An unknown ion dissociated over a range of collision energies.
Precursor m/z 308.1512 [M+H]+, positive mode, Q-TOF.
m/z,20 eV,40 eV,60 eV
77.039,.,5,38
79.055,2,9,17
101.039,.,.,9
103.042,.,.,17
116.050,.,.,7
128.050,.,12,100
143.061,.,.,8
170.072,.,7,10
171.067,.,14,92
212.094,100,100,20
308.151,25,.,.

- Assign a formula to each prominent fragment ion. 212.094 C11H10N5+, 171.067 C9H7N4+, 79.055 C6H7+, 77.039 C6H5+
- Give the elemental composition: C17H17N5O
- Suggested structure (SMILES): c1c(-c2ccccc2)nc2ncnn2c1NC1C=CC(CO)C1
